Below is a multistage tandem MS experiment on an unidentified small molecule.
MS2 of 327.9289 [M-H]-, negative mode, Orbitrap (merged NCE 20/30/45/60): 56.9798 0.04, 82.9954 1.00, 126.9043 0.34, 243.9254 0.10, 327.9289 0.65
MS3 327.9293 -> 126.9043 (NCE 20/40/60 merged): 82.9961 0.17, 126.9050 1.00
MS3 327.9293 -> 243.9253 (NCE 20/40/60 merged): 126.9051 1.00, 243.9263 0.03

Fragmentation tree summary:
C11H7INOS- -(C11H7NOS)-> I-
C11H7INOS- -(C4H4S)-> C7H3INO-
formula	C11H8INOS
smiles	O=C(Nc1ccc(I)cc1)c1cccs1
